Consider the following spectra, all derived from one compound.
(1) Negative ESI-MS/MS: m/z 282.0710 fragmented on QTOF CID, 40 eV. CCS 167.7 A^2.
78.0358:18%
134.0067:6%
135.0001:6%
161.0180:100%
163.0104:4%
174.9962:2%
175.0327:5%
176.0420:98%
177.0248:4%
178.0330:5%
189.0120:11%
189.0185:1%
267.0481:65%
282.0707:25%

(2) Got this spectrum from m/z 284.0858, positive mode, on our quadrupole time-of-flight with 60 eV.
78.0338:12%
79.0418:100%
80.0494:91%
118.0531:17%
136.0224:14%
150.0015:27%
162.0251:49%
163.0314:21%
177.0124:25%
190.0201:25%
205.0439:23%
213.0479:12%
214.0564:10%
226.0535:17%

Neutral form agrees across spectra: 283.0783 from 282.0710 as [M-H]-, 283.0785 from 284.0858 as [M+H]+.
FORMULA: C15H13N3OS
FRAGMENTS: from the [M+H]+ precursor, 190.0201 C9H6N2OS+; 177.0124 C8H5N2OS+; 162.0251 C8H6N2S+; 80.0494 C5H6N+; 79.0418 C5H5N+
SMILES: CCc1ccc2nc(NC(=O)c3ccncc3)sc2c1
